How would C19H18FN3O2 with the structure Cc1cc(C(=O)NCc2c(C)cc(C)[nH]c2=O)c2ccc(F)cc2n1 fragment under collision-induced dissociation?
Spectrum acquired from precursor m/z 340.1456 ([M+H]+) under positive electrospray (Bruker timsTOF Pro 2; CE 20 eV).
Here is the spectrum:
124.076 4.6 / 136.076 100.0
205.078 13.4 / 217.077 2.8
340.146 39.9
Collision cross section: 183.7
